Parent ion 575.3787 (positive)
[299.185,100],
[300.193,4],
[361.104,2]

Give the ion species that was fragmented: [2M+Na]+
Neutral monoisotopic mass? 276.1950
Proposed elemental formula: C15H24N4O
Annotation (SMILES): CCn1cnnc1CNC(=O)C1C(C=C(C)C)C1(C)C
Instrument: Bruker timsTOF Pro 2
Collision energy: 20 eV
CCS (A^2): 251.2
